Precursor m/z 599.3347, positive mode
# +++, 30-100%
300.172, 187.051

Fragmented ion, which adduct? [2M+H]+
What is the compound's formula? C17H21N3O2
Can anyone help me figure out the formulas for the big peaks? 300.172 C17H22N3O2+, 187.051 C10H7N2O2+
Proposed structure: CC1CCCN(C(=O)c2cccc(-n3cc[nH]c3=O)c2)CC1
MS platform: Bruker timsTOF Pro 2
Which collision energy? stepped 20/40/60 eV
Collision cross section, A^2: 245.5
